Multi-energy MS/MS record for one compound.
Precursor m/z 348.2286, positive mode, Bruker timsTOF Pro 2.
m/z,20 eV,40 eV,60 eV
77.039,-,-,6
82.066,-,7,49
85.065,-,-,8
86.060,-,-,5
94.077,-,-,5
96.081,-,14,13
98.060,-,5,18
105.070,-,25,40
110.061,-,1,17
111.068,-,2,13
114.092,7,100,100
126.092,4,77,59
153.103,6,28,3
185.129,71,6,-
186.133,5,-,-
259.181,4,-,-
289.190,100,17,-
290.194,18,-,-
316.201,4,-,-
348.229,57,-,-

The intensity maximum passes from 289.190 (C17H25N2O2+) at low energy to 114.092 (C6H12NO+) at high energy.
1. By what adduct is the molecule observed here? [M+H]+
2. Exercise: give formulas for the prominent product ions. 289.190 C17H25N2O2+, 185.129 C9H17N2O2+, 153.103 C8H13N2O+, 126.092 C7H12NO+, 114.092 C6H12NO+, 111.068 C6H9NO+, 110.061 C6H8NO+, 105.070 C8H9+
3. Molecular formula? C19H29N3O3
4. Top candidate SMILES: CNC(=O)C1(COC)CCCN1CC(=O)N(C)Cc1ccccc1C
5. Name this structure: 2-(methoxymethyl)-N-methyl-1-({methyl[(2-methylphenyl)methyl]carbamoyl}methyl)pyrrolidine-2-carboxamide
